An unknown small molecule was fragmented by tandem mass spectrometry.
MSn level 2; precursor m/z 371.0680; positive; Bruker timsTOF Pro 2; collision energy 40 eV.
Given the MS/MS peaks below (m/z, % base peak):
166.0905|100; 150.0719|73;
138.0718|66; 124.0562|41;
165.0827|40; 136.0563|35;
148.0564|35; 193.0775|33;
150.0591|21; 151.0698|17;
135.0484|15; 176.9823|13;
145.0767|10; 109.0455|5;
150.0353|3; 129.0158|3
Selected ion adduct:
[M+H]+
If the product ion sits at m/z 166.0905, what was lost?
C7H3F2O3S
Suggest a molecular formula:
C16H13F3N2O3S
Which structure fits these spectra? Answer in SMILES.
N1(c2cccc(F)c2)CCN(S(=O)(=O)c2c(F)cccc2F)CC1=O
Which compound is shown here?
4-(2,6-difluorobenzenesulfonyl)-1-(3-fluorophenyl)piperazin-2-one
